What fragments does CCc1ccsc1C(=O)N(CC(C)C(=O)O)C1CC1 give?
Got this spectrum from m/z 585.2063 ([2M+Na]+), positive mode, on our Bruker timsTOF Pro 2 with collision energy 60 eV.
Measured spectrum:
304.0981 (100) C14H19NNaO3S+, 148.0742 (97) C7H11NNaO+, 179.0137 (30), 139.0215 (13) C7H7OS+, 126.0904 (7) C7H12NO+, 70.0656 (4) C4H8N+, 98.0960 (3) C6H12N+
Ion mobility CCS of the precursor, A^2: 277.7
